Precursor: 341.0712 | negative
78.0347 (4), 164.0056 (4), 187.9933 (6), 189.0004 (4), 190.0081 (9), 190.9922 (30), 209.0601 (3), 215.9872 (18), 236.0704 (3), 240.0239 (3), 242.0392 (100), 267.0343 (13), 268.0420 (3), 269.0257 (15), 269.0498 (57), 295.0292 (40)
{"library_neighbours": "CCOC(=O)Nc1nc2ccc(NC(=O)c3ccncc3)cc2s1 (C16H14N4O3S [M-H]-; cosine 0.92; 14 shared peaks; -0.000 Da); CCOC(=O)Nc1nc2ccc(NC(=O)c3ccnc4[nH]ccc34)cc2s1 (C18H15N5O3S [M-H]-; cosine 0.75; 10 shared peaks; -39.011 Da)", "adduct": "[M-H]-", "candidate_formulas": "C16H14N4O3S (-0.5 ppm), C12H17ClF2N2O5 (-2.7 ppm), C10H16ClF5N2O3 (+4.4 ppm), C13H12F6N2O2 (-5.3 ppm); 102 CHNOPSFCl formulas within 10 ppm", "formula": "C16H14N4O3S", "precursor_ion": "C16H13N4O3S-", "fragments": "295.0292 C14H7N4O2S-; 269.0498 C13H9N4OS-; 267.0343 C13H7N4OS-; 215.9872 C9H2N3O2S-; 190.9922 C8H3N2O2S-; 190.0081 C8H4N3OS-; 187.9933 C8H2N3OS-; 164.0056 C7H4N2OS-", "smiles": "CCOC(=O)Nc1nc2ccc(NC(=O)c3cccnc3)cc2s1", "instrument": "Bruker timsTOF Pro 2", "collision_energy": "40 eV", "ccs": "185.0"}
